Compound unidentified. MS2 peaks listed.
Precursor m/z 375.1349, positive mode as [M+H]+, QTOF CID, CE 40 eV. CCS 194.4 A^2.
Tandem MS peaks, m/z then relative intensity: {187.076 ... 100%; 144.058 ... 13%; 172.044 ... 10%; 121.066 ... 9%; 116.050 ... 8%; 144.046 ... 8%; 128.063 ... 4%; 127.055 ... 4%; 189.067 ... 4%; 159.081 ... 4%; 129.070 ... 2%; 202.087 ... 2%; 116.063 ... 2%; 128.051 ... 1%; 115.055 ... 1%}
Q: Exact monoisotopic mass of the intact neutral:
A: 374.1267
Q: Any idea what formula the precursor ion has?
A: C22H19N2O4+
Q: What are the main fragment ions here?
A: 187.076 C12H11O2+, 144.058 C10H8O+, 144.046 C9H6NO+, 121.066 C8H9O+, 116.050 C8H6N+
Q: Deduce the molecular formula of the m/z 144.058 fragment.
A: C10H8O+
Q: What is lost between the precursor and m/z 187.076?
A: C10H8N2O2
Q: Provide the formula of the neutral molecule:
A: C22H18N2O4
Q: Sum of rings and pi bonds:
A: 15
Q: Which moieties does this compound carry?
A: amide; methoxy; benzene ring; pyridine; furan
Q: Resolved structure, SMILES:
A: COc1ccc(C(NC(=O)c2cc(O)nc3ccccc23)c2ccco2)cc1
